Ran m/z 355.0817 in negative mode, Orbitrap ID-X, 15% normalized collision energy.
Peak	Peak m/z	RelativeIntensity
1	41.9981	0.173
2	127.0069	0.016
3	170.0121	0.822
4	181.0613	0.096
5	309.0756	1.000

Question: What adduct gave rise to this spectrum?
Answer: [M+HCOO]-
Question: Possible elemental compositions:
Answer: C13H15ClN4O3 (+0.7 ppm), C13H14F4O4 (+2.2 ppm), C13H23ClO2S2 (+2.2 ppm), C10H16ClFN4O4 (-2.9 ppm); 32 CHNOPSFCl formulas within 5 ppm
Question: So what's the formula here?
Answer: C13H15ClN4O3
Question: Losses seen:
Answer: CH2O2 (formic acid from the adduct) to 309.0756
Question: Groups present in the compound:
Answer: imide; urea; pyridine; aryl chloride
Question: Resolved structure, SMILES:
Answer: CC(C)N1C(=O)CC(NC(=O)Nc2cncc(Cl)c2)C1=O
